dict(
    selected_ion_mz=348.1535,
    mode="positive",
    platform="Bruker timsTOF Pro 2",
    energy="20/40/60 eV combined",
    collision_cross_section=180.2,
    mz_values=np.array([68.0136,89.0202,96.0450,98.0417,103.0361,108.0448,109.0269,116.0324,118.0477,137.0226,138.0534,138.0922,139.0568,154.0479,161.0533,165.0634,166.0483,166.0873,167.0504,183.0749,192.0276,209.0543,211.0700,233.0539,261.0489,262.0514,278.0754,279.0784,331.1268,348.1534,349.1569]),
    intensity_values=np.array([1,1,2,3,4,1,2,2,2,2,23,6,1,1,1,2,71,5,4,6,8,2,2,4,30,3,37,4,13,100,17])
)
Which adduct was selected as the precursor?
[M+H]+
State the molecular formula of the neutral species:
C15H20F3N3O3
What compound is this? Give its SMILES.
CCC(CC)c1cc(C(=O)N2CC(C(N)=O)C(C(F)(F)F)C2)on1
